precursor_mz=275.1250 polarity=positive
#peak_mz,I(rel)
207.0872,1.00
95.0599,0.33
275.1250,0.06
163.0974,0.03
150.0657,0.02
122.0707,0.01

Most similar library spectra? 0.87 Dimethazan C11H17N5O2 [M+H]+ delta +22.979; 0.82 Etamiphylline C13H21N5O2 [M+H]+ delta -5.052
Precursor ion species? [M+H]+
Which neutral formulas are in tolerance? C12H14N6O2 (-0.4 ppm), C14H17F3O2 (-1.2 ppm), C12H22N2OS2 (+1.3 ppm), C9H18ClF3N4 (+1.9 ppm), C11H18N2O6 (+4.5 ppm); 12 CHNOPSFCl formulas within 5 ppm
What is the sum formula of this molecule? C12H14N6O2
Which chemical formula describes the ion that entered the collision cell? C12H15N6O2+
Identify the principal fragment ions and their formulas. 207.0872 C9H11N4O2+; 95.0599 C5H7N2+
Enter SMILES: Cn1c(=O)c2c(ncn2CCn2cccn2)n(C)c1=O
Instrument: Orbitrap ID-X
Which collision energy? NCE 30
